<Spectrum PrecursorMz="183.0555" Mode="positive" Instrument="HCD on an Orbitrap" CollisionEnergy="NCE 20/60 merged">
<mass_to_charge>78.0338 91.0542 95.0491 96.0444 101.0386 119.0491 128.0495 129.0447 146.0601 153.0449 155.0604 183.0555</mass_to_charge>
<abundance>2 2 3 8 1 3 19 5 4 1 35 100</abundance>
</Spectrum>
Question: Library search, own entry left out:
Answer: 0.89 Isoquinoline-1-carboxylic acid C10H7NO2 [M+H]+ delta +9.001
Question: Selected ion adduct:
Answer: [M+H]+
Question: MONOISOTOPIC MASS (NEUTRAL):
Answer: 182.0480
Question: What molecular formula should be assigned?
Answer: C11H6N2O
Question: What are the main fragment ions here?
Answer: 155.0604 C10H7N2+
Question: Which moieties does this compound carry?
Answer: ketone; pyridine
Question: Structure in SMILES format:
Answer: O=C1c2ncccc2-c2cccnc21
Question: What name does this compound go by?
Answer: 1,8-Diazafluoren-9-one
